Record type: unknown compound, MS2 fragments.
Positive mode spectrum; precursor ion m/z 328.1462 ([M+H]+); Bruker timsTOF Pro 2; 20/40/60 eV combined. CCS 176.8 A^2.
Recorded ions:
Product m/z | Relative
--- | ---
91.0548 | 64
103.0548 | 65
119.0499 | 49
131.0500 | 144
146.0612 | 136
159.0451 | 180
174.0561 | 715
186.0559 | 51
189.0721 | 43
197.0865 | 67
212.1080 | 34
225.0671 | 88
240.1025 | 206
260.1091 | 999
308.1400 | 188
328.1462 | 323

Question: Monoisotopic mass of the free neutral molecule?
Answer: 327.1383
Question: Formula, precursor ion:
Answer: C18H19FN3O2+
Question: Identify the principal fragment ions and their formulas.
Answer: 308.1400 C18H18N3O2+; 260.1091 C15H15FNO2+; 240.1025 C15H14NO2+; 174.0561 C10H8NO2+; 159.0451 C10H7O2+
Question: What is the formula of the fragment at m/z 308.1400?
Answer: C18H18N3O2+
Question: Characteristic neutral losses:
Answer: FH (hydrogen fluoride) to 308.1400
Question: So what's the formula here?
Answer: C18H18FN3O2
Question: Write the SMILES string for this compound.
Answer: o1c(C(=O)NCC2(CF)CC2)c(Cn2cccn2)c2ccccc12
